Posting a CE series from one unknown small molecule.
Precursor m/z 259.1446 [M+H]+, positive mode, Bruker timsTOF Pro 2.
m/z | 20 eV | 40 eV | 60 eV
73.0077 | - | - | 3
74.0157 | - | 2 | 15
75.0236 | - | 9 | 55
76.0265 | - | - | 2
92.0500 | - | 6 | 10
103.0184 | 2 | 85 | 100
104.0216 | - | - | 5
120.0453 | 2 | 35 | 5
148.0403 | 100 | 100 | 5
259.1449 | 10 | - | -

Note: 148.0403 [C8H6NO2+] is the top peak at low CE, replaced by 103.0184 [C7H3O+] once the energy is high.
- Formula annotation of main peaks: 148.0403 C8H6NO2+; 120.0453 C7H6NO+; 103.0184 C7H3O+; 75.0236 C6H3+; 74.0157 C6H2+
- What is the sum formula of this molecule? C15H18N2O2
- Proposed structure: CC1(C2(NC(=O)c3ccc(C(N)=O)cc3)CC2)CC1
